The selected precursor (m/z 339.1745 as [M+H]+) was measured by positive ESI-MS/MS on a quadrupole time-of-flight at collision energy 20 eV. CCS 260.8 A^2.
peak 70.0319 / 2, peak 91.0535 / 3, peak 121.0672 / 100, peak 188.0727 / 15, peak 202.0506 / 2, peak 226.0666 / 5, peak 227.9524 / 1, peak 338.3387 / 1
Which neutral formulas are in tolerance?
C7H22ClF3N10 (+0.8 ppm), C17H26N2O3S (+2.4 ppm), C16H31ClO3S (-3.0 ppm), C15H23FN6S (-4.9 ppm); 43 CHNOPSFCl formulas within 10 ppm
From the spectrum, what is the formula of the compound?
C17H26N2O3S
MS2 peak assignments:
188.0727 C8H14NO2S+
Structure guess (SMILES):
C(c1ccccc1OC)N(C1CC1)S(=O)(=O)N1CCCCCC1
